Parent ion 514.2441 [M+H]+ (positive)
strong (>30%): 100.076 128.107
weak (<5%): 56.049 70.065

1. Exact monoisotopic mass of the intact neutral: 513.2376
2. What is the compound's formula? C29H31N5O4
3. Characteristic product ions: 100.076 = methylene-morpholinium
4. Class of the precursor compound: Benzene and substituted derivatives / Anilides
5. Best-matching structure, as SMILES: COc1cc2c(Nc3ccc(NC(=O)c4ccccc4)cc3)ncnc2cc1OCCCN1CCOCC1
6. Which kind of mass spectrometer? Orbitrap ID-X
7. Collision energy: 60% (normalized)
